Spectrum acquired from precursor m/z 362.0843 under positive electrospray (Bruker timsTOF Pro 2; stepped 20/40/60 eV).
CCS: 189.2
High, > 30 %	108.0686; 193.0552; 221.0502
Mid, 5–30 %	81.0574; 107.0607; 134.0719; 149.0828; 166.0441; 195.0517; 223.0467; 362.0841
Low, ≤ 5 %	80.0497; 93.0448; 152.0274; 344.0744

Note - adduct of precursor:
[M+H]+
Which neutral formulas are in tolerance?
C16H16ClN5OS (+1.7 ppm), C11H16ClF4N5S (+5.3 ppm), C8H15Cl2F2N9O (+7.1 ppm), C11H18F2NO8P (+8.9 ppm); 113 CHNOPSFCl formulas within 10 ppm
State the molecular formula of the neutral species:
C16H16ClN5OS
Connectivity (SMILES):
Cc1cc(C)n2c(SCC(=O)Nc3ccc(C)c(Cl)c3)nnc2n1
